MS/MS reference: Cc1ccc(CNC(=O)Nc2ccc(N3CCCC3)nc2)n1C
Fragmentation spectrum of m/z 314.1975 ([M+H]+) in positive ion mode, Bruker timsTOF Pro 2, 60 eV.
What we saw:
strong (>30%): 108.081 [C7H10N+] 148.051 [C7H6N3O+] 188.082 [C10H10N3O+] 190.098 [C10H12N3O+]
medium (5-30%): 119.024 [C6H3N2O+] 122.072 [C6H8N3+] 162.103 [C9H12N3+] 164.119 [C9H14N3+]
Ion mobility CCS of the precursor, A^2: 181.4
